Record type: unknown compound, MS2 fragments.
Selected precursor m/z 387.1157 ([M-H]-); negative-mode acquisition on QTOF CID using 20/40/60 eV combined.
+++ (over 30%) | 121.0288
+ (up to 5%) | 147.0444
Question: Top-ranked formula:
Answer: C20H18F2N2O4
Question: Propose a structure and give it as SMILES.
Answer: c1(N2CC(C(=O)N3CCOc4cc(O)ccc4C3)CC2=O)c(F)cccc1F
